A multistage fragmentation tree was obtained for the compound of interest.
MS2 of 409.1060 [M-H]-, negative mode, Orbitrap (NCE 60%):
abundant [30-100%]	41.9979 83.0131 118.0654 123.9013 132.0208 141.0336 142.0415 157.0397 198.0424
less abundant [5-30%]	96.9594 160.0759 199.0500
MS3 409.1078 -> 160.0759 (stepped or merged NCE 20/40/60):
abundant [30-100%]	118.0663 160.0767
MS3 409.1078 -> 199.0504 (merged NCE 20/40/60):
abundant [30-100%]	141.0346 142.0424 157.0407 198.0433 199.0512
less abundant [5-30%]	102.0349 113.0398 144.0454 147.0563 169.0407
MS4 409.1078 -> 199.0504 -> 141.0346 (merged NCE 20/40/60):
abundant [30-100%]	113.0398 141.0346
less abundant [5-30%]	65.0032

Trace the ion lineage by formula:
C21H18ClN4O3- -(C11H8ClN3O2)-> C10H10NO-
C21H18ClN4O3- -(C10H11ClN2O)-> C11H7N2O2- -(CH2N2O)-> C10H5O-
Molecular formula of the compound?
C21H19ClN4O3
Which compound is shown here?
N-[3-(N-{[3-(2-chlorophenyl)-5-methyl-4-isoxazolyl]carbonyl}ethanehydrazonoyl)phenyl]acetamide
Structure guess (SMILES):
CC(=O)Nc1cccc(C(C)=NNC(=O)c2c(-c3ccccc3Cl)noc2C)c1
